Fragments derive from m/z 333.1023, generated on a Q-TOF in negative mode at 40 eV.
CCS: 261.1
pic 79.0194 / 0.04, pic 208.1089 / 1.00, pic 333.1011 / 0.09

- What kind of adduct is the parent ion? [M-H]-
- Exact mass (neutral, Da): 334.1100
- What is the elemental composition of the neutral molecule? C15H18N4O3S
- Key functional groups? urea; pyrrolidine; furan
- Deduced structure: O=C(Nc1nnc(-c2ccco2)s1)N1CCC2(CCOCC2)C1
- Name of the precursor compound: N-[5-(furan-2-yl)-1,3,4-thiadiazol-2-yl]-8-oxa-2-azaspiro[4.5]decane-2-carboxamide
